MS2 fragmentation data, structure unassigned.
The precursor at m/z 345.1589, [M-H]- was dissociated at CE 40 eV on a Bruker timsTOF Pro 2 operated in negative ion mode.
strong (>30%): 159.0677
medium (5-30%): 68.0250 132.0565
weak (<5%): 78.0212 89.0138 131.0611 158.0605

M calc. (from [M-H]-): 345.1589 + 1.0073 = 346.1662 Da
Formula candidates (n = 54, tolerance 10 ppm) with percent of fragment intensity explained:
C18H18N8 +2.1 ppm, 100%
C17H23ClN6 -3.2 ppm, 100%
C22H22N2O2 -5.6 ppm, 100%
Parsimony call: C18H18N8 (+2.1 ppm, RDBE 14) beats C17H23ClN6, which covers the fragments equally but needs more heteroatom kinds.
Main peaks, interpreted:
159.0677 C8H7N4-, loss of C10H10N4
68.0250 C2H2N3-, loss of C16H15N5
Assign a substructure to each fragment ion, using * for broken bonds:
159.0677 *c1ccc2nnc(C3CC3)n2n1
68.0250 *n1cncn1
Solution: 3-cyclopropyl-N-({4-[(1H-1,2,4-triazol-1-yl)methyl]phenyl}methyl)-[1,2,4]triazolo[4,3-b]pyridazin-6-amine (C18H18N8), SMILES c1ncn(Cc2ccc(CNc3ccc4nnc(C5CC5)n4n3)cc2)n1.
